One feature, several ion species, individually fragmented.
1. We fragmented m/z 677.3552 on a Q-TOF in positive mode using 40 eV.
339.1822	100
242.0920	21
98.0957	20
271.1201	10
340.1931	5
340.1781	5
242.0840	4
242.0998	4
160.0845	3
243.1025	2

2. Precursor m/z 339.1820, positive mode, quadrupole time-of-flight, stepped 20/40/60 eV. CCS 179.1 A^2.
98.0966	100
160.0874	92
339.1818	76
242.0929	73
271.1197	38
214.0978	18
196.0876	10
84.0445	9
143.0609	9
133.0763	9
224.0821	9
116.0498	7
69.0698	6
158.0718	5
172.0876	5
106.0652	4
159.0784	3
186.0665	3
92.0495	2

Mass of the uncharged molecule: 338.1740 from 677.3552 as [2M+H]+; 338.1747 from 339.1820 as [M+H]+.
1. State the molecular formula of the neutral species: C19H22N4O2
2. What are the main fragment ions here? from the [2M+H]+ precursor, 339.1822 C19H23N4O2+; 271.1201 C14H15N4O2+; 242.0920 C13H12N3O2+; 98.0957 C6H12N+
3. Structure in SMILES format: O=C(Nc1cccc(-c2ccn[nH]2)c1)C1CC(=O)N(C2CCCC2)C1
